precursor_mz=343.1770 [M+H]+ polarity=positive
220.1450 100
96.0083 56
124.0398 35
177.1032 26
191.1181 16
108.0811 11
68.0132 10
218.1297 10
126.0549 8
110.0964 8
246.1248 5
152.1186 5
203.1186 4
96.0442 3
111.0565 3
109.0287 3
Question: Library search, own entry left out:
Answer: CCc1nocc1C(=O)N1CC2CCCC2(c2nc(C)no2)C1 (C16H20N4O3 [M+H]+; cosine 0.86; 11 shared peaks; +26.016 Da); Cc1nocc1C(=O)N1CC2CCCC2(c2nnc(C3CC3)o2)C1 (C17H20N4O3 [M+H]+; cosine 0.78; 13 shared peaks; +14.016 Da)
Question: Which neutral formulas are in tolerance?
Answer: C11H22N10OS (-0.4 ppm), C18H22N4O3 (+1.6 ppm), C13H28F2N4S2 (-7.7 ppm); 49 CHNOPSFCl formulas within 10 ppm
Question: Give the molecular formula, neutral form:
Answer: C18H22N4O3
Question: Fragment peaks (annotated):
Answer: 220.1450 C12H18N3O+, 218.1297 C12H16N3O+, 191.1181 C11H15N2O+, 177.1032 C10H13N2O+, 124.0398 C6H6NO2+, 108.0811 C7H10N+, 96.0083 C4H2NO2+, 68.0132 C3H2NO+
Question: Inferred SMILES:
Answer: CCc1nocc1C(=O)N1CC2CCCC2(c2nnc(C3CC3)o2)C1
Question: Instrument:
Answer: Bruker timsTOF Pro 2
Question: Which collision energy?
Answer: 40 eV
Question: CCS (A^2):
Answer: 181.9
